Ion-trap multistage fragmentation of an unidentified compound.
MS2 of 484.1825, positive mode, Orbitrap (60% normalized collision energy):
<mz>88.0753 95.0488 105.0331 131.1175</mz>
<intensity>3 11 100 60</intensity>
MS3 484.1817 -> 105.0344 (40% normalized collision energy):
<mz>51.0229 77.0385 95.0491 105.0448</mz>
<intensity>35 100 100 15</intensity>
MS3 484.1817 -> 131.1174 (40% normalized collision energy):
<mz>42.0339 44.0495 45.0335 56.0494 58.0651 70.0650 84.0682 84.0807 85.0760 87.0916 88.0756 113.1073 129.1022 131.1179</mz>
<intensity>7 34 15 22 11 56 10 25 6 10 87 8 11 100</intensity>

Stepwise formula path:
C26H31ClN3O2S+ -(C19H26ClN3OS)-> C7H5O+
C26H31ClN3O2S+ -(C20H16ClNOS)-> C6H15N2O+
- The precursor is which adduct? [M+H]+
- Which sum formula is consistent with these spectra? C26H30ClN3O2S
- Resolved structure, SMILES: CCc1cc(C(c2ccc(Cl)cc2)N2CCN(CCO)CC2)c(NC(=O)c2ccccc2)s1
